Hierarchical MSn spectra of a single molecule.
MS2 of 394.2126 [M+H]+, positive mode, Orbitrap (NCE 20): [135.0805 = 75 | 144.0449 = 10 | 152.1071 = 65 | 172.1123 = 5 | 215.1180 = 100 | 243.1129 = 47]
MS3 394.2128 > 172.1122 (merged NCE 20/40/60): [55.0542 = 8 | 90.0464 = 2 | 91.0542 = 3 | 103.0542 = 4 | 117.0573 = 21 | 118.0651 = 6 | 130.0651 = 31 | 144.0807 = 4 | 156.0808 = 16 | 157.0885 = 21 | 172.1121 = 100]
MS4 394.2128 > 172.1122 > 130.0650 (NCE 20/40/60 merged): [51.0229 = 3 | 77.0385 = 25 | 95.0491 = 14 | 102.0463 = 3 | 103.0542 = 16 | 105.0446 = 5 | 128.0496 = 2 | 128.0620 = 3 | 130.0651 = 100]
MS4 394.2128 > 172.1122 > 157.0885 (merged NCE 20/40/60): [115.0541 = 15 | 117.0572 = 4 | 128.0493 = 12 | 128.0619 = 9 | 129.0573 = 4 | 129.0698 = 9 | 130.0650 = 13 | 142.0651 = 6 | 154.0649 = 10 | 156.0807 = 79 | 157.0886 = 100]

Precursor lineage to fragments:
C23H28N3O3+ -(C11H14N2O3)-> C12H14N+ -(C3H6)-> C9H8N+
C23H28N3O3+ -(C11H14N2O3)-> C12H14N+ -(CH3)-> C11H11N+
Question: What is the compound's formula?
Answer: C23H27N3O3
Question: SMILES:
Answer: COc1ccc(CCNC(=O)C(NC(=O)c2cc3ccccc3[nH]2)C(C)C)cc1
Question: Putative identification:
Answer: EiM08-08651
